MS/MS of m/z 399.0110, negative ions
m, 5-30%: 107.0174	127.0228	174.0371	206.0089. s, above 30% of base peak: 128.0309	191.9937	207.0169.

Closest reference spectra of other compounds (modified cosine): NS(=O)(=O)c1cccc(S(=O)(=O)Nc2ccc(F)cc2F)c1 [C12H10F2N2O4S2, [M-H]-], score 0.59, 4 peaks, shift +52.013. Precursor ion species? [M-H]-. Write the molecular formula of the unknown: C16H14F2N2O2S3. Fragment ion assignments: 191.9937 C6H4F2NO2S-. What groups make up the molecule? aniline nitrogen, sulfonamide, benzene ring, thiophene, thiazole, aryl fluoride. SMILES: CCc1nc(-c2cc(S(=O)(=O)Nc3ccc(F)cc3F)c(C)s2)cs1. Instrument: Orbitrap ID-X. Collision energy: 60% (normalized).
